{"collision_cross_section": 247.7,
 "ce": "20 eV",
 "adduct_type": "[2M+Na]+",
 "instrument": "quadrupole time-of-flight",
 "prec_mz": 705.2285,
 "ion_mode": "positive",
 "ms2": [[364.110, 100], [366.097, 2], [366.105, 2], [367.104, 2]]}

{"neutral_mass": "341.1198", "formula": "C18H19N3O2S"}
